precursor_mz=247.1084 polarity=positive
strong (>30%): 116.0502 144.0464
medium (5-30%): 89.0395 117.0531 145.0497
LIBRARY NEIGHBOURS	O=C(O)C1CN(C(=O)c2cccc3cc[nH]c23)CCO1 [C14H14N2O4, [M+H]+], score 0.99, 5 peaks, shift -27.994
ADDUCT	[M+H]+
CANDIDATE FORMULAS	C10H15FN2O4 (-1.9 ppm), C13H14N2O3 (+2.8 ppm), C11H16F2N2S (+3.6 ppm), C11H11FN6 (-7.3 ppm), C13H17ClF2 (+9.9 ppm); 16 CHNOPSFCl formulas within 10 ppm
FORMULA	C13H14N2O3
RDBE	8
GROUPS	carboxylic acid; amide; nitrile; benzene ring
SMILES	CN(CCC(=O)O)C(=O)c1ccc(CC#N)cc1
NAME	3-{1-[4-(cyanomethyl)phenyl]-N-methylformamido}propanoic acid
INSTRUMENT	Bruker timsTOF Pro 2
COLLISION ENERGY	40 eV
CCS	161.0
